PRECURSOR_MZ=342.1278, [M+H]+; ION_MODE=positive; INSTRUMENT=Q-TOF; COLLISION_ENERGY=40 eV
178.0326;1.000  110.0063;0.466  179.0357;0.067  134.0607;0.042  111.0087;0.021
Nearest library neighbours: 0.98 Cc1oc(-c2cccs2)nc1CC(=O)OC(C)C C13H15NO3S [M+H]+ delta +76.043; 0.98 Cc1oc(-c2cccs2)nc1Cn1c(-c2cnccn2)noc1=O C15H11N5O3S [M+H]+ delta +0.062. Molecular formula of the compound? C18H19N3O2S. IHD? 11. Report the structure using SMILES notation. Cc1oc(-c2ccsc2)nc1CN(C)Cc1cccc(C(N)=O)c1.
